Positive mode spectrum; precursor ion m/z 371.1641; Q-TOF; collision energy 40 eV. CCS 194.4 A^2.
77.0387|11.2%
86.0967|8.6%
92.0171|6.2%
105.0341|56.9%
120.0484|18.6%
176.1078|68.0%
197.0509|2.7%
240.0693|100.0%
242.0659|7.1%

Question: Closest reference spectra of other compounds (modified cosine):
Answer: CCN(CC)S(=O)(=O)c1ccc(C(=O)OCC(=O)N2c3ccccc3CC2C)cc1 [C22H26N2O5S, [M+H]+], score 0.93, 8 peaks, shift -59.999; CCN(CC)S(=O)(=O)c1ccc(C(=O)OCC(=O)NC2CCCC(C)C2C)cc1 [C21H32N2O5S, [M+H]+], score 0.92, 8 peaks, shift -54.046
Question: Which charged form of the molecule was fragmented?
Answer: [M+H]+
Question: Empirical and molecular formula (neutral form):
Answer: C17H26N2O5S
Question: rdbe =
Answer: 6
Question: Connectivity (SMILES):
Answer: c1cc(S(=O)(=O)N(CC)CC)ccc1C(=O)NC(C(=O)O)C(C)(C)C
